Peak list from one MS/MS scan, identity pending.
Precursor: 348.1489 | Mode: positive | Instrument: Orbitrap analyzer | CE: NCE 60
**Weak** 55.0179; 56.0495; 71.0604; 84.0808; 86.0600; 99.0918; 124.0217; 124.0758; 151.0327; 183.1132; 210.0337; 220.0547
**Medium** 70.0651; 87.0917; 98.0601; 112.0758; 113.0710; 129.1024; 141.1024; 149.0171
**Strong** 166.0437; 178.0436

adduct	[M+H]+
neutral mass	347.1416
precursor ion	C16H22N5O2S+
fragments	178.0436 C8H8N3S+, 166.0437 C7H8N3S+, 149.0171 C7H5N2S+, 141.1024 C7H13N2O+, 113.0710 C5H9N2O+, 112.0758 C6H10NO+, 87.0917 C4H11N2+, 70.0651 C4H8N+
formula	C16H21N5O2S
rdbe	9
groups	amide, aniline nitrogen, piperazine, thiophene, pyrimidine
smiles	C(CC(=O)N1CCN(C(C)=O)CC1)Nc1ncnc2scc(C)c12
name	1-(4-acetylpiperazin-1-yl)-3-({5-methylthieno[2,3-d]pyrimidin-4-yl}amino)propan-1-one
